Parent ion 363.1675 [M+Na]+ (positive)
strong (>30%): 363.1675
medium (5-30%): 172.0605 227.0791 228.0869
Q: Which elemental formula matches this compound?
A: C20H24N2O3
Q: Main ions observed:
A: 228.0869 C11H13N2NaO2+, 227.0791 C11H12N2NaO2+, 172.0605 C8H9N2NaO+
Q: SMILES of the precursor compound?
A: CC(=O)Nc1cccc(NC(=O)C(C)Oc2ccc(C(C)C)cc2)c1
Q: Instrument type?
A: Orbitrap ID-X, MSn scans merged into one pseudo-MS2
Q: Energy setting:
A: stepped or merged NCE 20/40/45/60
